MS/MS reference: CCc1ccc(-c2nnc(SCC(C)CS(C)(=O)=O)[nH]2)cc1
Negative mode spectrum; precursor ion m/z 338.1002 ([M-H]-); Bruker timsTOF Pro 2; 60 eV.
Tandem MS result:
strong (>30%): 63.9629 78.9859 172.0889 204.0598
medium (5-30%): 130.0660 204.0715
weak (<5%): 116.0488 130.0563 160.0230 189.0357 189.0407 216.0618
Ion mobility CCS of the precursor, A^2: 183.4
